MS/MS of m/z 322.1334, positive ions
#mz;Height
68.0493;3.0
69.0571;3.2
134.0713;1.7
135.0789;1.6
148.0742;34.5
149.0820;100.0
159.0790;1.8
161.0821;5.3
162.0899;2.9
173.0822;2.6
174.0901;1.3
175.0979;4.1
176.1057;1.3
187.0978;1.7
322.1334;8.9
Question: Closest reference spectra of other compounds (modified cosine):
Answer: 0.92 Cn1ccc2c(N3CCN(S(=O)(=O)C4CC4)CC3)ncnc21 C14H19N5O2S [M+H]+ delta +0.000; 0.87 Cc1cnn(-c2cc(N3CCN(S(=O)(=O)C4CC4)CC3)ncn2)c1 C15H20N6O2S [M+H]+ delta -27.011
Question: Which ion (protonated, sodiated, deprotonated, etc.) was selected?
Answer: [M+H]+
Question: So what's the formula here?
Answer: C14H19N5O2S
Question: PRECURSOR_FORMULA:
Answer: C14H20N5O2S+
Question: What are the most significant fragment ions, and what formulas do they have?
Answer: 175.0979 C9H11N4+, 161.0821 C8H9N4+, 149.0820 C7H9N4+, 148.0742 C7H8N4+, 69.0571 C4H7N+
Question: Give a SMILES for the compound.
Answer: Cc1cc2c(N3CCN(S(=O)(=O)C4CC4)CC3)nccn2n1
Question: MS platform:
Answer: Orbitrap ID-X
Question: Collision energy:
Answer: NCE 45%
